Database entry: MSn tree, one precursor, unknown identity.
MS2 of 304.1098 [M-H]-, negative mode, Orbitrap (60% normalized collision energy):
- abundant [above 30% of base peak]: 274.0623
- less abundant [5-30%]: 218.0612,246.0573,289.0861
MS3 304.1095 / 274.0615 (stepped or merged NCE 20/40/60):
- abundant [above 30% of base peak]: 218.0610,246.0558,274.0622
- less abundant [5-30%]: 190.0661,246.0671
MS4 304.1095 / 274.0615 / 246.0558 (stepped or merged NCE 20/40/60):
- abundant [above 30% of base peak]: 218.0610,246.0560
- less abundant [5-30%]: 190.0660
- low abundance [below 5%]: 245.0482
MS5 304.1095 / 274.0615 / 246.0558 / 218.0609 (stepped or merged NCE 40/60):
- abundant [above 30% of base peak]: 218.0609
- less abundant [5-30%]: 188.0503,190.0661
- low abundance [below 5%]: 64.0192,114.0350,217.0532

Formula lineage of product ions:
C18H14N3O2-, minus C2H6 gives C16H8N3O2-, minus N2 gives C16H8NO2-, minus CO gives C15H8NO-
Empirical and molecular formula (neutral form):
C18H15N3O2
Propose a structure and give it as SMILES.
COc1ccc(-c2n[nH]c3c2cnc2ccc(OC)cc23)cc1
